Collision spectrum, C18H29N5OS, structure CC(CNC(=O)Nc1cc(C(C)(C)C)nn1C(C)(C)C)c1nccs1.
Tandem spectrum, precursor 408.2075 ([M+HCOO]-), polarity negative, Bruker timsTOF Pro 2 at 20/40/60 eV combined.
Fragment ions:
m/z;Relative intensity;ion
138.1041;1000;C7H12N3-
194.1631;53;
194.1665;49;C11H20N3-
194.1699;101;
237.1744;45;
362.2038;709;C18H28N5OS-
363.1993;62;
